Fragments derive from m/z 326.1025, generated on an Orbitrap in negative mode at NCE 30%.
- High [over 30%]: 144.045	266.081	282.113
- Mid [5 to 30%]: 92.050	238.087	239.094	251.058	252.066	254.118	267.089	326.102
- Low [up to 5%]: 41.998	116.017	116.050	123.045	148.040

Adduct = [M-H]-
Candidate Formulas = C10H21N3O7S (-0.7 ppm), C11H14FN7O4 (+2.0 ppm), C18H17NO5 (-2.7 ppm), C16H16F3NO3 (+4.7 ppm); 27 CHNOPSFCl formulas within 5 ppm
Formula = C18H17NO5
Fragments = 282.113 C17H16NO3-, 266.081 C16H12NO3-, 254.118 C16H16NO2-, 238.087 C15H12NO2-, 144.045 C9H6NO-
Neutral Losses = CO2 (carbon dioxide) to 282.113
Diagnostic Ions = 41.998 = cyanate
Class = Phenylpropanoids and polyketides > Cinnamic acids and derivatives > Cinnamic acid amides
Groups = carboxylic acid, amide, methoxy, benzene ring
Smiles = COc1ccc(C=CC(=O)Nc2ccccc2C(=O)O)cc1OC
Name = tranilast
